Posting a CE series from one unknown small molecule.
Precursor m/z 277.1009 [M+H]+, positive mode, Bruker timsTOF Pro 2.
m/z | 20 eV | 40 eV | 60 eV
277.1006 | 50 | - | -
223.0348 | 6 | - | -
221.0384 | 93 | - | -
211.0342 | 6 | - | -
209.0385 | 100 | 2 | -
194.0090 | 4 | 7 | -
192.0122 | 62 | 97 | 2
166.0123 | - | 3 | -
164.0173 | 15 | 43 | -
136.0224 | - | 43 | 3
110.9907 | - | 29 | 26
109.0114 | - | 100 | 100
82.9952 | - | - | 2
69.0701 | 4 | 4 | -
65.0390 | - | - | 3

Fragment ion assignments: 221.0384 C10H9N2O2S+; 209.0385 C9H9N2O2S+; 192.0122 C9H6NO2S+; 164.0173 C8H6NOS+; 136.0224 C7H6NS+. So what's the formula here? C14H16N2O2S. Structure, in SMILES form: c1(-c2cccs2)nc(CC(=O)N2CCC2(C)C)co1.
